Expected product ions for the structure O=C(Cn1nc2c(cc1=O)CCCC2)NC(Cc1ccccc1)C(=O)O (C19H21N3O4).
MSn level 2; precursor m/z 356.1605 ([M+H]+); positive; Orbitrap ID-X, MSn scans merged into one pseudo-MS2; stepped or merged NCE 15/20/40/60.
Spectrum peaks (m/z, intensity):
   mass/charge      Intensity
      163.0867            100
      191.0816             79
      135.0916             19
      106.0651             12
      134.0601             11
      135.0680             10
       79.0542             10
       91.0542              6
      107.0729              5
       77.0385              4
      120.0444              4
       80.0494              3
      181.0974              3
      118.0652              3
       94.0651              3
      120.0570              2
      108.0808              2
       95.0491              2
